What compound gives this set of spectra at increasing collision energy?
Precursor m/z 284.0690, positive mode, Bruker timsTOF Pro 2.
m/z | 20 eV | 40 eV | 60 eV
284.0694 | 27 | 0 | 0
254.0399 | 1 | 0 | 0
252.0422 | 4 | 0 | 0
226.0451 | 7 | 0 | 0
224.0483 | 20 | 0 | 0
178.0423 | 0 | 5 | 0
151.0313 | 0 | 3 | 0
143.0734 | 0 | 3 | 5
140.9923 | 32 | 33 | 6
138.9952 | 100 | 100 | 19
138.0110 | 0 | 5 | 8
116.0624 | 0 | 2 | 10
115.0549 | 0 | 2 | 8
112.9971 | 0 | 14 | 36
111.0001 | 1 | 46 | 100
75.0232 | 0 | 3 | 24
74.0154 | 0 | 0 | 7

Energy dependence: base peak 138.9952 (C7H4ClO+) at low CE -> 111.0001 (C6H4Cl+) at high CE.
Adduct	[M+H]+
Formula	C13H14ClNO4
Smiles	COC(=O)C1(NC(=O)c2ccc(Cl)cc2)CCOC1
